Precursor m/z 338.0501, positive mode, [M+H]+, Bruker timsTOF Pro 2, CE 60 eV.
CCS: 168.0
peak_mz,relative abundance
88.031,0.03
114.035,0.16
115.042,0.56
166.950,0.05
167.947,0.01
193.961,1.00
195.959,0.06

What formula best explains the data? C14H16BrN3O2
Deduced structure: CC1OCCN(Cc2ccc(C#N)cc2Br)C1C(N)=O
Molecule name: (2R,3S)-4-[(2-bromo-4-cyanophenyl)methyl]-2-methylmorpholine-3-carboxamide
